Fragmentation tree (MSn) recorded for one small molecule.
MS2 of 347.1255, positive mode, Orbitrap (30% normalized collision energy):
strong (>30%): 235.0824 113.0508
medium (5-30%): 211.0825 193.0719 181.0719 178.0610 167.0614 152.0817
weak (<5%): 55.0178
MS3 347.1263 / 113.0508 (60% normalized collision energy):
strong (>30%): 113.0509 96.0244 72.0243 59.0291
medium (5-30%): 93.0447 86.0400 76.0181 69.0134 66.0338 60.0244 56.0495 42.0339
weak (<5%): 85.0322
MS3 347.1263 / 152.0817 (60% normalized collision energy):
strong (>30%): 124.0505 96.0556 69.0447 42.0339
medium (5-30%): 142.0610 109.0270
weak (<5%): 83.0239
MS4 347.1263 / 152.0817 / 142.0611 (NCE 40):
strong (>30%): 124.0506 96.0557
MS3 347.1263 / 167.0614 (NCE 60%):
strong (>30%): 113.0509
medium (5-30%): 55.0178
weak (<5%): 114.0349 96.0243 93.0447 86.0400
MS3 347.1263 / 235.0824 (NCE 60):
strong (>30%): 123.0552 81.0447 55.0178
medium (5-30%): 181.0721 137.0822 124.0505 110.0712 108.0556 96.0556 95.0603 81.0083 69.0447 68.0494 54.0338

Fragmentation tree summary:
C15H16FN6O3+, minus C10H10N4O3 gives C5H6FN2+
C15H16FN6O3+, minus C7H8N4O2 gives C8H8FN2O+
C15H16FN6O3+, minus C5H5FN2 gives C10H11N4O3+
Q: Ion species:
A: [M+H]+
Q: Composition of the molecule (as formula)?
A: C15H15FN6O3
Q: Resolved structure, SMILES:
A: Cn1c(=O)c2c(ncn2CCC(=O)Nc2ccncc2F)n(C)c1=O
